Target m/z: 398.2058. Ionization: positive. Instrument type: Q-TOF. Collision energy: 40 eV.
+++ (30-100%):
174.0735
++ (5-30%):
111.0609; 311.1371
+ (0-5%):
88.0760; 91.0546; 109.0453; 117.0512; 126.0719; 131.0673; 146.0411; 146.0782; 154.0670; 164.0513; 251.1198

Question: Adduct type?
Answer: [M+H]+
Question: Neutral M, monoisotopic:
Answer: 397.1977
Question: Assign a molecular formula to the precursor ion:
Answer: C20H27F3N3O2+
Question: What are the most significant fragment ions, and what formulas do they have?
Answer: 311.1371 C16H18F3N2O+, 111.0609 C7H8F+, 109.0453 C7H6F+
Question: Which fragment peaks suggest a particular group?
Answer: 109.0453 = fluorobenzyl, 91.0546 = benzyl/tropylium
Question: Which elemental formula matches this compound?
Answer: C20H26F3N3O2
Question: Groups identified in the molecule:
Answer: tertiary amine; urea; benzene ring; piperidine; morpholine; aryl fluoride
Question: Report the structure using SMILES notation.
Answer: O=C(NCC(c1ccccc1F)N1CCOCC1)N1CCC2(CC1)CC2(F)F
